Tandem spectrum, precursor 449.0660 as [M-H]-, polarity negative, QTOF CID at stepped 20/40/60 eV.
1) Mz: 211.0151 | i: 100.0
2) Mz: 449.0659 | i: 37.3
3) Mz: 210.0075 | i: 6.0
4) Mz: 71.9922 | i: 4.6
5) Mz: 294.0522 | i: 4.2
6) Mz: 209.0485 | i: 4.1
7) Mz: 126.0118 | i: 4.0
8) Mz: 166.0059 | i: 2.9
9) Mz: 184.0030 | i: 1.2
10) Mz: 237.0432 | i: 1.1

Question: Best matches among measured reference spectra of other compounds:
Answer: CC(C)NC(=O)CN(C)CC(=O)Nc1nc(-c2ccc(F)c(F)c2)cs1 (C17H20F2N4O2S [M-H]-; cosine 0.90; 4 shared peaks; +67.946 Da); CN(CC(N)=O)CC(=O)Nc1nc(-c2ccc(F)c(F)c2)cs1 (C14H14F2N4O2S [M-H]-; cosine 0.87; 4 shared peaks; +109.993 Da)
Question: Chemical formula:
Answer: C20H17ClF2N4O2S
Question: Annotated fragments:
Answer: 211.0151 C9H5F2N2S-; 209.0485 C10H10ClN2O-; 126.0118 C6H5ClN-
Question: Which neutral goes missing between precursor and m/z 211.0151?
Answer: C11H11ClN2O2
Question: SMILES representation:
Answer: CN(CC(=O)Nc1nc(-c2ccc(F)c(F)c2)cs1)CC(=O)Nc1ccccc1Cl
